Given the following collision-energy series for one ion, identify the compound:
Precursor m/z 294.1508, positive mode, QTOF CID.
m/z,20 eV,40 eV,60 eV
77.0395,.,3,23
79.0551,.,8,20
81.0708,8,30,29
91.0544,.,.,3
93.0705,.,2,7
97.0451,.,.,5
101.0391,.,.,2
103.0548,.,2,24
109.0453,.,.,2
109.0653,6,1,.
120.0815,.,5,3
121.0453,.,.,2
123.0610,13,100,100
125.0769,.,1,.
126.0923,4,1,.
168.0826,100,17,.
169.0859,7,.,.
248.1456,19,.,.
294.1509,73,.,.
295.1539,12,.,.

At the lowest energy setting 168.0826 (C9H11FNO+) is the base peak; at the highest, 123.0610 (C8H8F+) is.
Q: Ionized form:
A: [M+H]+
Q: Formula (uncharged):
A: C16H20FNO3
Q: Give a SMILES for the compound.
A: Cc1ccc(F)c(CC(=O)NC2CCC(C(=O)O)CC2)c1
Q: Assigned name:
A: 4-[2-(2-fluoro-5-methylphenyl)acetamido]cyclohexane-1-carboxylic acid
